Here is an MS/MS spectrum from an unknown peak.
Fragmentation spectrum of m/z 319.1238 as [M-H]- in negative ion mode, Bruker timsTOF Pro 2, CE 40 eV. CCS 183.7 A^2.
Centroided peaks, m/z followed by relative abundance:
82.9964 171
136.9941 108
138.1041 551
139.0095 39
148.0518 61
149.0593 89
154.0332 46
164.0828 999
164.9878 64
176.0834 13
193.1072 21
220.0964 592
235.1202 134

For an [M-H]- ion, the uncharged species has mass 319.1238 + 1.0073 = 320.1311 Da.
Elemental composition C15H20N4O2S (+1.2 ppm, RDBE 8), picked from 47 formulas within 10 ppm.
Main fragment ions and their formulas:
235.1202 C11H15N4O2-, loss of C4H4S
220.0964 C10H12N4O2-, loss of C5H7S
164.0828 C8H10N3O-, loss of C7H9NOS
138.1041 C7H12N3-, loss of C8H7NO2S
82.9964 C4H3S-, loss of C11H16N4O2
Which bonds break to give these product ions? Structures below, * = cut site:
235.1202 *C(=O)N(C)CC(=O)Nc1cc(C(C)(C)C)n[nH]1
164.0828 *C(=O)Nc1cc(C(C)(C)C)n[nH]1
138.1041 *Nc1cc(C(C)(C)C)n[nH]1
82.9964 *c1cccs1
Top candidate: N-(3-tert-butyl-1H-pyrazol-5-yl)-2-[N-methyl-1-(thiophen-2-yl)formamido]acetamide, C15H20N4O2S, SMILES CC(C)(C)c1cc(NC(=O)CN(C)C(=O)c2cccs2)[nH]n1
